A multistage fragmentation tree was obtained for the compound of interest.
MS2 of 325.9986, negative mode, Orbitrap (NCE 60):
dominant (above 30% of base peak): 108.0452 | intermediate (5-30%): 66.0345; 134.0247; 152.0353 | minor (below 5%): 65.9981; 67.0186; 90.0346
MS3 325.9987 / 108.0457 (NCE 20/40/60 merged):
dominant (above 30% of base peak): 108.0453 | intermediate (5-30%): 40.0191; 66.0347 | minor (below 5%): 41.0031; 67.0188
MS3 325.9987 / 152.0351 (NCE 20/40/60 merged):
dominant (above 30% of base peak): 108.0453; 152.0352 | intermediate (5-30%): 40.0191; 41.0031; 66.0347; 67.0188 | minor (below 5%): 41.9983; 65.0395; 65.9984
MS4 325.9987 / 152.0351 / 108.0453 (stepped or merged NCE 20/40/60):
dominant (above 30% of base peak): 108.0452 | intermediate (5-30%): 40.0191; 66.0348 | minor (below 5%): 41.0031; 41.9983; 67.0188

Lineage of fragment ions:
C14H10Cl2NO4-, minus C8H4Cl2O3 gives C6H6NO-
C14H10Cl2NO4-, minus C7H4Cl2O gives C7H6NO3-, minus CO2 gives C6H6NO-
Question: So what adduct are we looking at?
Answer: [M-H]-
Question: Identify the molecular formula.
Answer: C14H11Cl2NO4
Question: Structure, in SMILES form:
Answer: C(=O)(O)c1ccc(NCc2cc(Cl)cc(Cl)c2O)cc1O
